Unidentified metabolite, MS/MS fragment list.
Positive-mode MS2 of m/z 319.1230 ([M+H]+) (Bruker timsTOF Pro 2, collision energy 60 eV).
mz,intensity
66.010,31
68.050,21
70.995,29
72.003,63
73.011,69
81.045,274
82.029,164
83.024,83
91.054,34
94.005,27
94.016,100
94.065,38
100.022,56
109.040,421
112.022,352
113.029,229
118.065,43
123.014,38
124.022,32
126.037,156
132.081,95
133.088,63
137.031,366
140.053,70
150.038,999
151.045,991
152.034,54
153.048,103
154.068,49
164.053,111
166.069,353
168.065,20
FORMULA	C15H18N4O2S
NAME	3-methoxy-6-[3-(4-methyl-1,3-thiazol-2-yl)piperidine-1-carbonyl]pyridazine
SMILES	COc1ccc(C(=O)N2CCCC(c3nc(C)cs3)C2)nn1
